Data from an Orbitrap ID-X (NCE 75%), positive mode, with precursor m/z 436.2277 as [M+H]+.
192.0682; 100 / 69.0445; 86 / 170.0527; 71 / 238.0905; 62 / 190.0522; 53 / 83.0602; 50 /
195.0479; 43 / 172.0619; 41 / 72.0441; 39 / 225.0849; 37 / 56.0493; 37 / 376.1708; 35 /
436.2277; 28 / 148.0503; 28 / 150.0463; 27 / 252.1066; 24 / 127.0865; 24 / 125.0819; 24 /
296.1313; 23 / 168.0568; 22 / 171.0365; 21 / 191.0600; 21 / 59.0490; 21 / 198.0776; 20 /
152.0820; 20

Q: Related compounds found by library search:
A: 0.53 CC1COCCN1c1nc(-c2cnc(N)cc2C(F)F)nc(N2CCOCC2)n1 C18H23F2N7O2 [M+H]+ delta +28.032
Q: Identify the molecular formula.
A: C20H27F2N7O2
Q: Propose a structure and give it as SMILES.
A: CC1COCC(C)N1c1nc(-c2cnc(N)cc2C(F)F)nc(N2CCOCC2C)n1
